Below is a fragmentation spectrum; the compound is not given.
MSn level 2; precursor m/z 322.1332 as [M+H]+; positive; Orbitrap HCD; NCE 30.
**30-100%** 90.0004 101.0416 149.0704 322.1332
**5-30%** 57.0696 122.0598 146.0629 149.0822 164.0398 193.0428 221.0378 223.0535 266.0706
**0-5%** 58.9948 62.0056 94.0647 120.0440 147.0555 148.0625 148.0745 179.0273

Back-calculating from [M+H]+, 322.1332 - 1.0073 yields a neutral mass of 321.1259 Da.
Of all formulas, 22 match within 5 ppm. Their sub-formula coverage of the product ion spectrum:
C14H19N5O2S -0.1 ppm, 100%
C11H20FN5O3S -3.6 ppm, 76%
C9H19F4N5OS +4.0 ppm, 58%
On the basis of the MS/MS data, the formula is C14H19N5O2S (-0.1 ppm; 8 rings and double bonds).
Fragment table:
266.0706 C10H12N5O2S+, loss of butene (C4H8)
149.0822 C7H9N4+, loss of C7H11NO2S
146.0629 C6H12NOS+, loss of C8H8N4O
90.0004 C2H4NOS+, loss of C12H16N4O
57.0696 C4H9+, loss of C10H11N5O2S; butyl cation
These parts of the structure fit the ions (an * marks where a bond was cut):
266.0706 *NC(=O)CSc1nnnn1-c1ccccc1OC
146.0629 *SCC(=O)NC(C)(C)C
90.0004 *NC(=O)CS*
57.0696 *C(C)(C)C
Formula C14H19N5O2S - structure COc1ccccc1-n1nnnc1SCC(=O)NC(C)(C)C.
